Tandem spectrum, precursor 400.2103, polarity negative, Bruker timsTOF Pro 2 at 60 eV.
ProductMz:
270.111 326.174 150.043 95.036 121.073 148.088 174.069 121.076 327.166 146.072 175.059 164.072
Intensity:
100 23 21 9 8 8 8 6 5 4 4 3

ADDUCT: [M+HCOO]-
FORMULA: C18H25N7O
GROUPS: amide; aniline nitrogen; imidazole
SMILES: n12nc(C(=O)N3CC(C)(C)C3c3nccn3CC3CC3)nc1NCCC2
